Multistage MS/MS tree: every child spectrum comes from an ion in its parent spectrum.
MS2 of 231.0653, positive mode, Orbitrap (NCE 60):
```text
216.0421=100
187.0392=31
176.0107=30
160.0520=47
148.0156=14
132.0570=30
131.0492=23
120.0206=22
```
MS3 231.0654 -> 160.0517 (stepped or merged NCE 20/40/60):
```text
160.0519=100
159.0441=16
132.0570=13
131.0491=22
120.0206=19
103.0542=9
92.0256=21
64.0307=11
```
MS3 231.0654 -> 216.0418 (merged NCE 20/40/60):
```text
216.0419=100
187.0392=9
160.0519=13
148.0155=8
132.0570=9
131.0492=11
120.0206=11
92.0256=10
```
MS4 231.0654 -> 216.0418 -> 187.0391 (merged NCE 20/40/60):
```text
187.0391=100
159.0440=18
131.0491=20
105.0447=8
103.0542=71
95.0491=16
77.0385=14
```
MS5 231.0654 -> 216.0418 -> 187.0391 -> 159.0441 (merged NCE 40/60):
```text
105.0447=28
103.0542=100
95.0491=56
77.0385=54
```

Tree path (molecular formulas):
C13H11O4+ -(CH3)-> C12H8O4+ -(CHO)-> C11H7O3+ -(CO)-> C10H7O2+
- Adduct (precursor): [M+H]+
- Assigned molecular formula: C13H10O4
- Into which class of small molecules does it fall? Organoheterocyclic compounds > Benzopyrans > 1-benzopyrans
- Natural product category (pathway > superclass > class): Polyketides > Chromanes
- In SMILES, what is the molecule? COc1c2ccoc2cc2oc(C)cc(=O)c12
- Substance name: Visnagin
